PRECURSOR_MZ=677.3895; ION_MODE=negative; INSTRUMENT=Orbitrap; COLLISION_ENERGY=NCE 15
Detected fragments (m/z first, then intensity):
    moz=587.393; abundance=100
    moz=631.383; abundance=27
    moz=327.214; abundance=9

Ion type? [M+HCOO]-. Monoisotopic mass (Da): 632.3924. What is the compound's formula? C36H56O9. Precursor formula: C37H57O11-. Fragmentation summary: 631.383 C36H55O9-, 587.393 C35H55O7-. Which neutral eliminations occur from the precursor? CH2O2 (formic acid from the adduct) to 631.383. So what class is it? Terpene glycosides. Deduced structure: CC1OC(OC2CCC3(C)C(CCC4(C)C3CC=C3C5CC(C)(C)CCC5(C(=O)O)CCC34C(=O)O)C2(C)C)C(O)C(O)C1O.
